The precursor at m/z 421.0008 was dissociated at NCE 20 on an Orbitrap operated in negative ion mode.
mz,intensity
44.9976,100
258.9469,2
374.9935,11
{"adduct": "[M+HCOO]-", "neutral_mass": "376.0032", "formula": "C11H13IN4O3", "smiles": "c1(I)cn(C2CC(O)C(CO)O2)c2ncnc(N)c12"}
